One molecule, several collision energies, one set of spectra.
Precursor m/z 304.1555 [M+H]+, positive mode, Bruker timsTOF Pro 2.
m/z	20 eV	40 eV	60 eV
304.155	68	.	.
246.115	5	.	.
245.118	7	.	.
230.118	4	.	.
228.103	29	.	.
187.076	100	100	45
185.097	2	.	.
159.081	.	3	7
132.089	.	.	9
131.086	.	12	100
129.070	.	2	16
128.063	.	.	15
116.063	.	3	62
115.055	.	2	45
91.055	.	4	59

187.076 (C12H11O2+) dominates at low energy and 131.086 (C10H11+) at high energy.
Main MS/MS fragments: 228.103 C14H14NO2+, 187.076 C12H11O2+, 131.086 C10H11+, 129.070 C10H9+, 128.063 C10H8+, 116.063 C9H8+, 115.055 C9H7+. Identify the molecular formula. C17H21NO4. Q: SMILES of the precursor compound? C1CCOC(CNC(=O)c2oc3c(C)ccc(C)c3c2C)O1. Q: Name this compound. N-[(1,3-dioxan-2-yl)methyl]-3,4,7-trimethyl-1-benzofuran-2-carboxamide.
